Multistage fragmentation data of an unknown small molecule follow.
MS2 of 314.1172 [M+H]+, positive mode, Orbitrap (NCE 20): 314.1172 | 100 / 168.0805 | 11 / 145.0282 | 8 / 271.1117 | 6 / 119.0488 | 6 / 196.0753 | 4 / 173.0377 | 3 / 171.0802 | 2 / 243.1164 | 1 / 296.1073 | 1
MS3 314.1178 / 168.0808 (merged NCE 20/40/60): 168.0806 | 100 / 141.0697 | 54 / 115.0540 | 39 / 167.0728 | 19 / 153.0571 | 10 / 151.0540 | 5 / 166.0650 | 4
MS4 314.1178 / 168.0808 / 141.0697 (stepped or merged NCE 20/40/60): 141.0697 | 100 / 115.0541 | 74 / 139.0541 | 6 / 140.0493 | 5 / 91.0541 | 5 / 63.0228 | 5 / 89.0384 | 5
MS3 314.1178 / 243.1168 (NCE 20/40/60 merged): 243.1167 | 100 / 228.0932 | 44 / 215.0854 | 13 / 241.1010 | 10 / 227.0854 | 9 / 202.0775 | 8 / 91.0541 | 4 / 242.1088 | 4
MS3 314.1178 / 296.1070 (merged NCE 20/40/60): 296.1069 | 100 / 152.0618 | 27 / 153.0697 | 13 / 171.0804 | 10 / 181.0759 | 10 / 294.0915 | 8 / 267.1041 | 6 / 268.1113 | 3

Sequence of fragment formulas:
C21H16NO2+, minus C9H6O2 gives C12H10N+, minus CHN gives C11H9+
C21H16NO2+, minus H2O gives C21H14NO+
{"formula": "C21H15NO2", "smiles": "O=C(Nc1ccc2c3c(cccc13)CC2)c1cc2ccccc2o1"}
